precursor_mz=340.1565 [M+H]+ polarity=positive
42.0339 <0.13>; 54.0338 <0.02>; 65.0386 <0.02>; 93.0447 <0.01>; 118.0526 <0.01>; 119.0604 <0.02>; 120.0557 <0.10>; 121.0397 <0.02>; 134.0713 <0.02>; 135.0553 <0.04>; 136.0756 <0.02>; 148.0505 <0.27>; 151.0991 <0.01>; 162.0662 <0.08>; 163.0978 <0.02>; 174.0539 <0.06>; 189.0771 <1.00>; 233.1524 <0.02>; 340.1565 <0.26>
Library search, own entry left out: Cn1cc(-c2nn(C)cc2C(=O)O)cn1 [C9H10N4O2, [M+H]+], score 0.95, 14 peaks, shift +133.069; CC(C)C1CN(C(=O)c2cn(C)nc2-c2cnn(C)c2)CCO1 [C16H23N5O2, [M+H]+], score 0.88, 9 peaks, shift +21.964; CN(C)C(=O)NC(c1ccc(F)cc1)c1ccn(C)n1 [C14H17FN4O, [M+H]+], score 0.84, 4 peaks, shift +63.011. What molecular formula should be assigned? C18H18FN5O. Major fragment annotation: 189.0771 C9H9N4O+; 174.0539 C8H6N4O+. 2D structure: Cn1cc(-c2nn(C)cc2C(=O)Nc2ccc(F)c(C3CC3)c2)cn1. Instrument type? Orbitrap ID-X, MSn scans merged into one pseudo-MS2. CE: NCE 20/30/40/60 merged.
